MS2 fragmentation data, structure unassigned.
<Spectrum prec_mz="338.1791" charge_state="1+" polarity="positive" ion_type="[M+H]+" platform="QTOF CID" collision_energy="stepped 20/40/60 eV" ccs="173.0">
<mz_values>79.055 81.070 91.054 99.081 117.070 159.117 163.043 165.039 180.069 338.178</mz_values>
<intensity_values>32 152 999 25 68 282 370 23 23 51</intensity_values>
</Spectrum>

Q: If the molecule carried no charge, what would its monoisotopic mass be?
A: 337.1712
Q: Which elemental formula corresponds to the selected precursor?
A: C18H28NO3S+
Q: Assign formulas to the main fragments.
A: 163.043 C6H11O3S+; 159.117 C12H15+; 91.054 C7H7+
Q: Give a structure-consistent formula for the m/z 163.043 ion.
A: C6H11O3S+
Q: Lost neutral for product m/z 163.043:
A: C12H17N
Q: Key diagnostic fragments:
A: 91.054 = benzyl/tropylium
Q: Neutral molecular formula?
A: C18H27NO3S
Q: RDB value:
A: 6
Q: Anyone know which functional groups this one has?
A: sulfonamide, benzene ring
Q: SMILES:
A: C1CC(CS(=O)(=O)NC2CCCC2Cc2ccccc2)CCO1
Q: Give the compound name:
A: N-(2-benzylcyclopentyl)-1-(oxan-4-yl)methanesulfonamide
